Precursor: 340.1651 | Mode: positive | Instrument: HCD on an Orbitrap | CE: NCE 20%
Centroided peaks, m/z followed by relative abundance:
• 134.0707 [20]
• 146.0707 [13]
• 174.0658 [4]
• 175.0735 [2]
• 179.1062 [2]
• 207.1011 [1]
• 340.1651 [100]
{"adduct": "[M+H]+", "formula": "C19H21N3O3", "smiles": "CCCCOc1cccc(OCC(=O)Nc2nc3ccccc3[nH]2)c1"}
